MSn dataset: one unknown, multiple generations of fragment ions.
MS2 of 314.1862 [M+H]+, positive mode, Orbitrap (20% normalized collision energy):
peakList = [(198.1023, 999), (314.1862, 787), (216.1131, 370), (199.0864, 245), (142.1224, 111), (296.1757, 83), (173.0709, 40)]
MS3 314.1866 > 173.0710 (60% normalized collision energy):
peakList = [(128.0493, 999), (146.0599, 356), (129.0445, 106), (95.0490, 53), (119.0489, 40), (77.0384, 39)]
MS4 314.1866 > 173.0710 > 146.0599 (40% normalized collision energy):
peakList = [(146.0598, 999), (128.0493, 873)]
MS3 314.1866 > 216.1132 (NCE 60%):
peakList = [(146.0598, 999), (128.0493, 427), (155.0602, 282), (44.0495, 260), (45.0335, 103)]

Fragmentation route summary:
C18H24N3O2+ -(C8H15NO)-> C10H9N2O+ -(CHN)-> C9H8NO+
C18H24N3O2+ -(C6H10O)-> C12H14N3O+
1. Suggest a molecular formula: C18H23N3O2
2. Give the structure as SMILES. N(CCNC(=O)CCC(C)C)C(=O)c1ccc2ccccc2n1
